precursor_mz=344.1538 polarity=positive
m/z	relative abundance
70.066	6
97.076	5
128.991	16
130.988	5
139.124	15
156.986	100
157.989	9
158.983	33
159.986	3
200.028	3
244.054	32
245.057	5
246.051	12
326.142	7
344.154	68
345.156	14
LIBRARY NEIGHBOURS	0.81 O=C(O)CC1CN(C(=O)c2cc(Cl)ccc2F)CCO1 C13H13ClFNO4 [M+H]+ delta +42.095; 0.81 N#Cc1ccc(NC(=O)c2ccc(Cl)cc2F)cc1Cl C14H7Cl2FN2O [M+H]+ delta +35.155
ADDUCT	[M+H]+
FORMULA	C16H23ClFN3O2
FRAGMENTS	244.054 C11H12ClFNO2+, 156.986 C7H3ClFO+, 128.991 C6H3ClF+
GROUPS	amide; alcohol; tertiary amine; benzene ring; piperazine; aryl fluoride; aryl chloride
SMILES	CN1CCN(CC(O)CN(C)C(=O)c2cccc(F)c2Cl)CC1
INSTRUMENT	Bruker timsTOF Pro 2
COLLISION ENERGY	20/40/60 eV combined
CCS	174.6
